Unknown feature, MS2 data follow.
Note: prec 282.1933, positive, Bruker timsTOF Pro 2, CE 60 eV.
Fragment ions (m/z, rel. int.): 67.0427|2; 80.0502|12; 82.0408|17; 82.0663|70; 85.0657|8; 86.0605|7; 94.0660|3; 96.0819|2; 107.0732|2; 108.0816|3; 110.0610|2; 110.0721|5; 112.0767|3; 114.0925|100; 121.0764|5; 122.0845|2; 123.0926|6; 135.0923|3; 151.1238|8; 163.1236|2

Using [M+H]+, the arithmetic 282.1933 - 1.0073 gives 281.1860 Da for M.
Candidates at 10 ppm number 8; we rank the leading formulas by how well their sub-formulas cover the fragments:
C13H23N5O2 +3.0 ppm, 72%
C11H28N3O3P -2.9 ppm, 46%
C10H24FN5O3 -1.0 ppm, 45%
C10H27N5O2S -9.0 ppm, 44%
The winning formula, C13H23N5O2, shows a +3.0 ppm deviation and RDBE 5.
So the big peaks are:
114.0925 C6H12NO+, loss of C7H12N4O
85.0657 C5H9O+, loss of C8H15N5O
82.0663 C5H8N+, loss of C8H16N4O2
82.0408 C3H4N3+, loss of C10H20N2O2
80.0502 C5H6N+, loss of C8H18N4O2
Identified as 1-[(1-ethyl-1H-1,2,3-triazol-5-yl)methyl]-2-(methoxymethyl)-N-methylpyrrolidine-2-carboxamide (C13H23N5O2); SMILES: CCn1nncc1CN1CCCC1(COC)C(=O)NC
